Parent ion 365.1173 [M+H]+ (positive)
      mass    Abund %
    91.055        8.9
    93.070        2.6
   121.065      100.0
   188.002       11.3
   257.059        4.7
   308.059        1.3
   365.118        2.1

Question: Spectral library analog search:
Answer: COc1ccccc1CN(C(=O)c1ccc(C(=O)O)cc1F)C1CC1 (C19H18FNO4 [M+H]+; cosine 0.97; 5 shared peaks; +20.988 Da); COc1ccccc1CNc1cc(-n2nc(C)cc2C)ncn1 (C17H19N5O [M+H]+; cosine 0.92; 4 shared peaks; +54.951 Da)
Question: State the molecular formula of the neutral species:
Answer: C17H20N2O5S
Question: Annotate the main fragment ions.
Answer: 188.002 C6H6NO4S+, 121.065 C8H9O+, 91.055 C7H7+
Question: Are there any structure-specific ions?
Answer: 91.055 = benzyl/tropylium
Question: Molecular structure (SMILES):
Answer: c1ccc(CN(C(=O)c2coc(S(=O)(=O)NC)c2)C2CC2)c(OC)c1
Question: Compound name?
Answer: N-cyclopropyl-N-[(2-methoxyphenyl)methyl]-5-(methylsulfamoyl)furan-3-carboxamide
Question: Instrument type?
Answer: Bruker timsTOF Pro 2
Question: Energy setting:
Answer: 20 eV
Question: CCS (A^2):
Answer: 185.3
